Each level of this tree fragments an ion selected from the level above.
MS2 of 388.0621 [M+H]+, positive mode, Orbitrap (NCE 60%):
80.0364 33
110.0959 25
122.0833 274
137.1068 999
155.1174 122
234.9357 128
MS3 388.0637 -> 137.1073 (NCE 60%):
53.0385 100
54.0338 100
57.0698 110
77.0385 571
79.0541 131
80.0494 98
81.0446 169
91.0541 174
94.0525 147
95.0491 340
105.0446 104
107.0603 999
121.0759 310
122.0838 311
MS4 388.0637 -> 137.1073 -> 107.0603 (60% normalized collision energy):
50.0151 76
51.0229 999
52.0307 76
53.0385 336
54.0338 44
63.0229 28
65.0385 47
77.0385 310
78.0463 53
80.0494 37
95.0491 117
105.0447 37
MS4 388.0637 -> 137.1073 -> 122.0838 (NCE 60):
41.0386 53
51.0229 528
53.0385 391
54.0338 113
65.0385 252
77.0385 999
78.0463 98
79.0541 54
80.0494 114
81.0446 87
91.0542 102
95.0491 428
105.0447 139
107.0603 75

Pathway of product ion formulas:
C13H19IN5O+ -(C5H6IN3O)-> C8H13N2+ -(C2H6)-> C6H7N2+
C13H19IN5O+ -(C5H6IN3O)-> C8H13N2+ -(CH3)-> C7H10N2+
What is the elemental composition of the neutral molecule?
C13H18IN5O
Write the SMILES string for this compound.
c1(C(=O)NCc2cc(C(C)(C)C)n[nH]2)c(I)cnn1C
